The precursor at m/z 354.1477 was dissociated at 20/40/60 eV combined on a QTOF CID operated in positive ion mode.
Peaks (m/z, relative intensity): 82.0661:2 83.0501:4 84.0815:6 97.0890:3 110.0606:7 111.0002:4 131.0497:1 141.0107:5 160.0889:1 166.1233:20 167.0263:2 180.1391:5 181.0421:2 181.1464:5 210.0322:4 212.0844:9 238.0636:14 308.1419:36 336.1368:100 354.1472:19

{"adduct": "[M+H]+", "formula": "C18H24ClNO4", "smiles": "CC(C)(CC(=O)O)CC(=O)N1CCC(Oc2ccccc2Cl)CC1"}
